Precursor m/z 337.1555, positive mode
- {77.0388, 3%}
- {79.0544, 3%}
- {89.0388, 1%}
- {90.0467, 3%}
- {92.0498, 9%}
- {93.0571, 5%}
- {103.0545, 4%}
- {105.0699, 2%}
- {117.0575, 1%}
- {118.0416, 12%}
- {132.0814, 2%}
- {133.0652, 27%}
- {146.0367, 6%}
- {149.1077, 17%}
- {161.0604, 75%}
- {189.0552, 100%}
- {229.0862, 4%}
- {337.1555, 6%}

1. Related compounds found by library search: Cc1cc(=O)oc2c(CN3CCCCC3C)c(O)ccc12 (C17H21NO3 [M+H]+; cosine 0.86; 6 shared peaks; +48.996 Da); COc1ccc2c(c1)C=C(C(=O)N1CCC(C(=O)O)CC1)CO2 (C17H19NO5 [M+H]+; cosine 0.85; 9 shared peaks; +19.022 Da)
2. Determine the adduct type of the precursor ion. [M+H]+
3. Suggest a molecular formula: C20H20N2O3
4. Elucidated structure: COc1ccc2c(CC(=O)N(Cc3cccnc3)C3CC3)coc2c1
5. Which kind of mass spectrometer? Bruker timsTOF Pro 2
6. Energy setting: 20/40/60 eV combined
7. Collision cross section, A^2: 175.3
